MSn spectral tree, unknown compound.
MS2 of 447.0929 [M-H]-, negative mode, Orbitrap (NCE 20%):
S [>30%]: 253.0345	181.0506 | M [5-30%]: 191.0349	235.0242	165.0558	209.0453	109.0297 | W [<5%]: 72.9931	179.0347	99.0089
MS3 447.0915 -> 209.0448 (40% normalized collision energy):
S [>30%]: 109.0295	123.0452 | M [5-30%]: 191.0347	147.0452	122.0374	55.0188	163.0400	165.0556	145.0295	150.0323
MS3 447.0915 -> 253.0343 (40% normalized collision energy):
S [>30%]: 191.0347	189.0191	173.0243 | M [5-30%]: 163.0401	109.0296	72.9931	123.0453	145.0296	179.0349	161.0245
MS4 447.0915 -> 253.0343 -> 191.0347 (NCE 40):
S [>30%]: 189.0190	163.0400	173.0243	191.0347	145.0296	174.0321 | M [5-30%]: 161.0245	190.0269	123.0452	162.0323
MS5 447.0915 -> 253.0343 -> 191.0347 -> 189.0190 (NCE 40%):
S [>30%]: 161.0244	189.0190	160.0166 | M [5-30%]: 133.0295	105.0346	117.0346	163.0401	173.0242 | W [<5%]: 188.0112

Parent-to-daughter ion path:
C21H19O11- -(C11H10O6)-> C10H9O5-
C21H19O11- -(C10H10O4)-> C11H9O7- -(CH2O3)-> C10H7O4- -(H2)-> C10H5O4-
1. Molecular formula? C21H20O11
2. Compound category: Cinnamic acids and derivatives / Hydroxycinnamic acids and derivatives
3. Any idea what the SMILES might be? COc1ccc(C=CC(=O)OC(C(=O)O)C(O)(Cc2ccc(O)c(O)c2)C(=O)O)cc1O
4. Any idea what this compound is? Cimicifugic acid B
5. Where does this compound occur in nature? Actaea racemosa, Actaea simplex, Actaea dahurica and 3 more
